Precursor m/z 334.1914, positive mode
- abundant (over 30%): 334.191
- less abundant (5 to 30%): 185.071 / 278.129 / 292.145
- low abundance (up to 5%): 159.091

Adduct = [M+H]+
Formula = C21H23N3O
Fragments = 278.129 C17H16N3O+; 185.071 C11H9N2O+
Smiles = Cc1c(C(=O)Nc2ccc(C(C)(C)C)cc2)cnn1-c1ccccc1
Name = N-(4-tert-butylphenyl)-5-methyl-1-phenylpyrazole-4-carboxamide
Instrument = Orbitrap ID-X
Collision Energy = NCE 20
